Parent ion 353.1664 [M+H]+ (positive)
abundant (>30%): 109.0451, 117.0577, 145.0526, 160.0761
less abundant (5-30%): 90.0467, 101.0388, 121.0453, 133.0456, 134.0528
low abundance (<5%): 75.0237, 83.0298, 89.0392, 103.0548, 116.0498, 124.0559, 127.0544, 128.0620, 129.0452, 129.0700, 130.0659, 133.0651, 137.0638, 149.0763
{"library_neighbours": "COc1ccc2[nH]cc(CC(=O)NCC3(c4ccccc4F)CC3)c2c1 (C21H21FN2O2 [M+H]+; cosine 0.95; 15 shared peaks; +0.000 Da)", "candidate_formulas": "C21H21FN2O2 (+1.2 ppm), C11H19F3N8O2 (+2.3 ppm), C15H23F3N2O4 (-5.3 ppm); 59 CHNOPSFCl formulas within 10 ppm", "formula": "C21H21FN2O2", "diagnostic_ions": "109.0451 = fluorobenzyl", "groups": "amide; methoxy; benzene ring; indole; aryl fluoride", "smiles": "COc1ccc2[nH]cc(CC(=O)NCC3(c4cccc(F)c4)CC3)c2c1", "name": "N-{[1-(3-fluorophenyl)cyclopropyl]methyl}-2-(5-methoxy-1H-indol-3-yl)acetamide", "instrument": "Bruker timsTOF Pro 2", "collision_energy": "60 eV", "ccs": "182.7"}
